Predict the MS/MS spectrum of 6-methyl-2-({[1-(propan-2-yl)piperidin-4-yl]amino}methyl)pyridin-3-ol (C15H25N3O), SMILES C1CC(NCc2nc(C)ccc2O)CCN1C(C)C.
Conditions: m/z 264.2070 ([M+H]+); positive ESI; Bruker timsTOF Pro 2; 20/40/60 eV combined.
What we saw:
strong (>30%): 126.1282 264.2067
medium (5-30%): 84.0817 122.0605 143.1548
weak (<5%): 82.0658 94.0663 134.0972
